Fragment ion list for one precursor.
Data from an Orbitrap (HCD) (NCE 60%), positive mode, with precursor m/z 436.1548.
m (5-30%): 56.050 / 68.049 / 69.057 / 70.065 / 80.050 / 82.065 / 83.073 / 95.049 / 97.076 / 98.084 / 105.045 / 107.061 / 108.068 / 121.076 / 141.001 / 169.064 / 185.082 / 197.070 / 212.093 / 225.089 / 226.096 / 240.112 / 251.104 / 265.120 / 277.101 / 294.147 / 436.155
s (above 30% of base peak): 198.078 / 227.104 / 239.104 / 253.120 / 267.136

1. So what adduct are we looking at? [M+H]+
2. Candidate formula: C21H21N7O2S
3. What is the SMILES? O=S(=O)(c1ccccc1)N1CCCN(c2ccc3nnc(-c4cccnc4)n3n2)CC1
